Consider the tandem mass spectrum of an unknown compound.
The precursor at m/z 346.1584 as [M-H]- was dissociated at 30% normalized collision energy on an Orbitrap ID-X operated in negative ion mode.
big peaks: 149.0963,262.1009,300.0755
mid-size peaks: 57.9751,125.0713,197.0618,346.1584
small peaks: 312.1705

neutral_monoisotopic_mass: 347.1667. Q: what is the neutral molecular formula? C18H25N3O2S. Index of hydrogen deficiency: 8. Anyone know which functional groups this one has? amide; benzene ring. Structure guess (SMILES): CC(C)(C)c1ccc(OCc2nnc(NC(=O)CCCC)s2)cc1.
